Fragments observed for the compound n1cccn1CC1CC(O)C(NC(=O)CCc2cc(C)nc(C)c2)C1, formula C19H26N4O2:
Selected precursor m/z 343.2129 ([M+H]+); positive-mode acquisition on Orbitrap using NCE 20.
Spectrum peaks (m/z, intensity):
**+++ over 30%** 343.2124 [C19H27N4O2+]
**++ 5 to 30%** 325.2020 [C19H25N4O+]
